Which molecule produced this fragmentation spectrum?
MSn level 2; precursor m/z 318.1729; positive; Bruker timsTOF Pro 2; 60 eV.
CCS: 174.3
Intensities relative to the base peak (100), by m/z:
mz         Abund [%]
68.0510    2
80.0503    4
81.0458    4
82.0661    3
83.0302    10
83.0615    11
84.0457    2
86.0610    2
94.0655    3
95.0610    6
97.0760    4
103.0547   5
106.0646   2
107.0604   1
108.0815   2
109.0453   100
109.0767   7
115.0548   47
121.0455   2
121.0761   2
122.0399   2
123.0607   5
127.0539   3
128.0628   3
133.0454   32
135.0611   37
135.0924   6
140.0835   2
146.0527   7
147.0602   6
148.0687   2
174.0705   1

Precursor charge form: [M+H]+
The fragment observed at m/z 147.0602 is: C10H8F+
What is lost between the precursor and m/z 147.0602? C6H13N5O
Elemental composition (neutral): C16H20FN5O
RDBE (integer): 9
Compound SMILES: c1cc(C2CCCCN2Cc2cn(CC(N)=O)nn2)ccc1F
